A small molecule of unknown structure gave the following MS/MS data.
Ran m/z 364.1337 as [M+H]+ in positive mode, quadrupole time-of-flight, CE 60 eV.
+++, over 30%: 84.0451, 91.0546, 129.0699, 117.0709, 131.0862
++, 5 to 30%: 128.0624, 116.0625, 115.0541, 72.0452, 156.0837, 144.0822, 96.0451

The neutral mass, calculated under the [M+H]+ assumption, is 364.1337 - 1.0073 = 363.1264 Da.
Taking C17H21N3O4S from the 95 candidates at 10 ppm (+3.2 ppm error, RDBE 9).
Consistent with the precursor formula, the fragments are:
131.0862 C10H11+, loss of C7H11N3O4S
129.0699 C10H9+, loss of C7H13N3O4S
117.0709 C9H9+, loss of C8H13N3O4S
116.0625 C9H8+, loss of C8H14N3O4S
115.0541 C9H7+, loss of C8H15N3O4S
91.0546 C7H7+, loss of C10H15N3O4S; benzyl/tropylium
84.0451 C4H6NO+, loss of C13H16N2O3S
72.0452 C3H6NO+, loss of C14H16N2O3S
Final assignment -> 2-[5-(1-benzylcyclopropyl)-1,3,4-oxadiazol-2-yl]-4-methanesulfonylmorpholine, C17H21N3O4S, CS(=O)(=O)N1CCOC(c2nnc(C3(Cc4ccccc4)CC3)o2)C1
